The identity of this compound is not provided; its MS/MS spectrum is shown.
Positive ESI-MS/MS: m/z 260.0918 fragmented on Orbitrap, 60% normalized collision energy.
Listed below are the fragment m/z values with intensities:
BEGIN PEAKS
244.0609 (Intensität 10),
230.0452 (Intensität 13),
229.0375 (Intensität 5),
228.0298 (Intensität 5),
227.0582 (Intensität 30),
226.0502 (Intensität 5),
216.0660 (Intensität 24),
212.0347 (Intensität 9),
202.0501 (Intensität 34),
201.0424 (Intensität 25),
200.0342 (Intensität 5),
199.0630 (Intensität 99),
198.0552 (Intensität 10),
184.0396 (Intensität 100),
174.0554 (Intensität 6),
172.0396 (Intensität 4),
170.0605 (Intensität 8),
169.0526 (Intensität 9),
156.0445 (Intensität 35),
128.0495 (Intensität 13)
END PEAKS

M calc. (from [M+H]+): 260.0918 - 1.0073 = 259.0845 Da
Within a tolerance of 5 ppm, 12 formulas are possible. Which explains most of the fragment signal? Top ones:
C14H13NO4 +0.3 ppm, 96%
C6H15ClFN5O3 -0.9 ppm, 76%
C8H14N5O3P +4.2 ppm, 73%
Top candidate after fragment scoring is C14H13NO4 at +0.3 ppm with RDBE 9.
Sub-formulas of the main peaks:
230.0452 C12H8NO4+, loss of C2H6
227.0582 C13H9NO3+, loss of CH5O
216.0660 C12H10NO3+, loss of C2H4O
202.0501 C11H8NO3+, loss of C3H6O
201.0424 C11H7NO3+, loss of C3H7O
199.0630 C12H9NO2+, loss of C2H5O2
184.0396 C11H6NO2+, loss of C3H8O2
Which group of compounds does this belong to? Furanoquinolines
Organisms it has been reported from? Ruta graveolens, Haplophyllum acutifolium, Glycosmis pentaphylla and 117 more
Annotated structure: Skimmianine (C14H13NO4), COc1ccc2c(OC)c3ccoc3nc2c1OC
